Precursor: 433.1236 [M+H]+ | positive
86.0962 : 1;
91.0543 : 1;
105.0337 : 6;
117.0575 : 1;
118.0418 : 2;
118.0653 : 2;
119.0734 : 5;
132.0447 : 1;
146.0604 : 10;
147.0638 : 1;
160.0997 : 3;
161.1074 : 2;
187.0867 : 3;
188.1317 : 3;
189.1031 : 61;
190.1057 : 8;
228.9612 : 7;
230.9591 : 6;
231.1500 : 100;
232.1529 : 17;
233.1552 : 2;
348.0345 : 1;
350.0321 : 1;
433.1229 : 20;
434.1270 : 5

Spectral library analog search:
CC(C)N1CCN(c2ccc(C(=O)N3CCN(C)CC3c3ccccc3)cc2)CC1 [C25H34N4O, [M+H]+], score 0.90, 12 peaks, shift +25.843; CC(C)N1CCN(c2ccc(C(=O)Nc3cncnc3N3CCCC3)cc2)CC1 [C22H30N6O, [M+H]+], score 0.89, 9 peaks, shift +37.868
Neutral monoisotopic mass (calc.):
432.1161
Predicted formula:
C20H25BrN4O2
Please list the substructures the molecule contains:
amide; tertiary amine; aniline nitrogen; benzene ring; pyridine; piperazine; aryl bromide
Putative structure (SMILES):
CC(C)N1CCN(c2ccc(C(=O)Nc3cn(C)cc(Br)c3=O)cc2)CC1
Instrument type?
Bruker timsTOF Pro 2
Energy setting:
stepped 20/40/60 eV
CCS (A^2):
214.5
